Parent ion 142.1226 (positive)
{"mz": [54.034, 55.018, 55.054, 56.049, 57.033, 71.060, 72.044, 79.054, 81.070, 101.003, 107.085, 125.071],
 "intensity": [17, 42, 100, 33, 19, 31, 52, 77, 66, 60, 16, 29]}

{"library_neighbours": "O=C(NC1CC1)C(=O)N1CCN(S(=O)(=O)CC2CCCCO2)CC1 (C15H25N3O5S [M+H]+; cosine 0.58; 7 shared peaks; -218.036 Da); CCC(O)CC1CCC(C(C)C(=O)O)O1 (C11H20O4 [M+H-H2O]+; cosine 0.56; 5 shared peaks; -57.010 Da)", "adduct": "[M+H-H2O]+", "formula": "C8H17NO2", "fragments": "81.070 C6H9+; 79.054 C6H7+; 56.049 C3H6N+; 55.054 C4H7+; 55.018 C3H3O+", "instrument": "Orbitrap ID-X", "collision_energy": "NCE 30%"}
